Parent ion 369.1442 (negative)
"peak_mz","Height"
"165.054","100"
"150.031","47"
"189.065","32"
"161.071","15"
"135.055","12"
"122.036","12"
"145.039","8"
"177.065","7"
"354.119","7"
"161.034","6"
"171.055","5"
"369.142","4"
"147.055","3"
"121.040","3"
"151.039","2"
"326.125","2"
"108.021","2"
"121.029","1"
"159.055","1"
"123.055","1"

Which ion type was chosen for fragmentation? [M-H]-
Q: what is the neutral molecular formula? C20H22N2O5
Which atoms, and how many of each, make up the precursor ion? C20H21N2O5-
In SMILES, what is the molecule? COc1ccc(C(=O)CCNc2ccc3c(c2)OC(C)C(=O)N3)cc1OC
Instrument: Orbitrap ID-X
Which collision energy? merged NCE 20/30/60
